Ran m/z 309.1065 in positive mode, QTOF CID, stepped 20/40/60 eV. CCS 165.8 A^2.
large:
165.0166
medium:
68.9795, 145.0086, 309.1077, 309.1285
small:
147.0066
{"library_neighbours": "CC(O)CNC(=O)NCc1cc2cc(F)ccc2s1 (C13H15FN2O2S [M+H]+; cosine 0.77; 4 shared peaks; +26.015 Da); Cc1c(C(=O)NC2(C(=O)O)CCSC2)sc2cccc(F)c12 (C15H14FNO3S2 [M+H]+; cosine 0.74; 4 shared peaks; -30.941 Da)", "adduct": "[M+H-H2O]+", "formula": "C15H19FN2O3S", "precursor_ion": "C15H18FN2O2S+", "rdbe": "7", "smiles": "O(C)CCC(CO)NC(=O)NCc1cc2cc(F)ccc2s1"}
